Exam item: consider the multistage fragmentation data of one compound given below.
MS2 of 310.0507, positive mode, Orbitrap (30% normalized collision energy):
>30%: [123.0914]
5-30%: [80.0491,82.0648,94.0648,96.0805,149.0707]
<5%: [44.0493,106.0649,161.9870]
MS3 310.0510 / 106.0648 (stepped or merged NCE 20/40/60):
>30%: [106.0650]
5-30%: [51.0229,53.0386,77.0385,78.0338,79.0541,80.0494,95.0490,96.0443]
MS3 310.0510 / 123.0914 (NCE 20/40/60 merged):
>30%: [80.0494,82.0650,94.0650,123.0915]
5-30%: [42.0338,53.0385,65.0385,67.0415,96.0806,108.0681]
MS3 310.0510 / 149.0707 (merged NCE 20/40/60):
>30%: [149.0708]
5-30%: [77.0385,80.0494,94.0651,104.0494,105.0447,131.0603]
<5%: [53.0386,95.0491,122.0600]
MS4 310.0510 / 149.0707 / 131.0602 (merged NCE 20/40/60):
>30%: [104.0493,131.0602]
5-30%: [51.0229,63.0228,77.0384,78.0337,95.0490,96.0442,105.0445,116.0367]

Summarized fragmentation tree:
C14H14Cl2N3O+, minus C7H6Cl2N2O gives C7H8N+
C14H14Cl2N3O+, minus C7H3Cl2NO gives C7H11N2+
C14H14Cl2N3O+, minus C6H5Cl2N gives C8H9N2O+, minus H2O gives C8H7N2+
- Adduct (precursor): [M+H-H2O]+
- Top-ranked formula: C14H15Cl2N3O2
- Compound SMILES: Cn1cccc1C(O)CNC(=O)Nc1ccc(Cl)c(Cl)c1
